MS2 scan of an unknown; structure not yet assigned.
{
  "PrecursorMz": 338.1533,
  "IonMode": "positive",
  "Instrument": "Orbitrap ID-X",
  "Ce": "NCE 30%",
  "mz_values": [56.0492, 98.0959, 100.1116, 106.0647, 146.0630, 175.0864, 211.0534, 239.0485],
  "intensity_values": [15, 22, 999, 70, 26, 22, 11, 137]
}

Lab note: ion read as [M+H]+, so M = 338.1533 - 1.0073 = 337.1460 Da.
Taking C16H23N3O3S from the 23 candidates at 5 ppm (0.0 ppm error, RDBE 7).
Fragment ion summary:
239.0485 C10H11N2O3S+, loss of C6H13N
106.0647 C7H8N+, loss of C9H16N2O3S
100.1116 C6H14N+, loss of C10H10N2O3S
The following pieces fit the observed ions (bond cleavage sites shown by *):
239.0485 *S(=O)(=O)NC1CCN(c2ccccc2)C1=O
106.0647 *CN(*)c1ccccc1
100.1116 *N1CCC(C)CC1
Compound: CC1CCN(S(=O)(=O)NC2CCN(c3ccccc3)C2=O)CC1; Formula: C16H23N3O3S
